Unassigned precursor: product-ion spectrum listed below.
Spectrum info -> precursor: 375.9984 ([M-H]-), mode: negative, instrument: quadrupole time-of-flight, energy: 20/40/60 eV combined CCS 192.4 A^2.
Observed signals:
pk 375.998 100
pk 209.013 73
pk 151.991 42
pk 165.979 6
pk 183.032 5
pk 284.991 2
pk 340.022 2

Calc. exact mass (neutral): 377.0059. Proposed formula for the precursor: C16H11ClN3O2S2-. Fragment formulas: 209.013 C9H6ClN2O2-, 165.979 C7H4NS2-, 151.991 C7H3ClNO-. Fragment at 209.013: C9H6ClN2O2-. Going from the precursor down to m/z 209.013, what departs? C7H5NS2. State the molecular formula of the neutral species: C16H12ClN3O2S2. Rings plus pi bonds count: 12. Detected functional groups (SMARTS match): amide; benzene ring; thiophene; thiazole; aryl chloride. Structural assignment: CNC(=O)c1ccc(Cl)c(NC(=O)c2csc(-c3cccs3)n2)c1. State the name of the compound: N-[2-chloro-5-(methylcarbamoyl)phenyl]-2-(thiophen-2-yl)-1,3-thiazole-4-carboxamide.
